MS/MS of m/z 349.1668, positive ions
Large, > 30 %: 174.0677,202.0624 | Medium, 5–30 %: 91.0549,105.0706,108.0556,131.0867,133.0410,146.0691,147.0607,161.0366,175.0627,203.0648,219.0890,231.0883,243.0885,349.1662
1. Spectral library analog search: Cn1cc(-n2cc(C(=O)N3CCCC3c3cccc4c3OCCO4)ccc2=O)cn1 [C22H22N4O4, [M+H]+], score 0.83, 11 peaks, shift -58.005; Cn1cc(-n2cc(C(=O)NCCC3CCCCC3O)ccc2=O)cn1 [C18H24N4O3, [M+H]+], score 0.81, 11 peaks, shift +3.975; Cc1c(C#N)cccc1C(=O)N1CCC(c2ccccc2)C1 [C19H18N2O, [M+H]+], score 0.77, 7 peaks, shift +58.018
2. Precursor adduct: [M+H]+
3. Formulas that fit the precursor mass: C11H22FN8O2P (+2.3 ppm), C20H20N4O2 (+2.6 ppm), C20H28OS2 (+3.9 ppm), C9H26ClFN8OS (-7.9 ppm); 60 CHNOPSFCl formulas within 10 ppm
4. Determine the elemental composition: C20H20N4O2
5. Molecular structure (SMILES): Cc1ccc(C2CC2NC(=O)c2ccc(=O)n(-c3cnn(C)c3)c2)cc1
6. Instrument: Bruker timsTOF Pro 2
7. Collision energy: 40 eV
8. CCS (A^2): 182.3
